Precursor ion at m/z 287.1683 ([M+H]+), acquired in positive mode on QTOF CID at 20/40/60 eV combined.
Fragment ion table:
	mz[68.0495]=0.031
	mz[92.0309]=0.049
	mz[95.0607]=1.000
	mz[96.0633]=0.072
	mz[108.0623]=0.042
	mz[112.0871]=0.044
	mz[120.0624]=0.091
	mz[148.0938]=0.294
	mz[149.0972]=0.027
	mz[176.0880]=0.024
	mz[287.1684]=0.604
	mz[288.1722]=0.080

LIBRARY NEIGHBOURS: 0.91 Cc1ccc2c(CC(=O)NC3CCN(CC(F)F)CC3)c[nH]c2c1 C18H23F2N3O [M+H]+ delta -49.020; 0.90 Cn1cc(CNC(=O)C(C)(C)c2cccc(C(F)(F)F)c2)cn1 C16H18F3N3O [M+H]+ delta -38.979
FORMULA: C13H20F2N4O
FRAGMENTS: 148.0938 C7H12F2N+; 120.0624 C5H8F2N+; 112.0871 C5H10N3+; 108.0623 C4H8F2N+; 95.0607 C5H7N2+; 92.0309 C3H4F2N+; 68.0495 C4H6N+
SMILES: Cn1cnc(CNC(=O)C2CCCN(CC(F)F)C2)c1
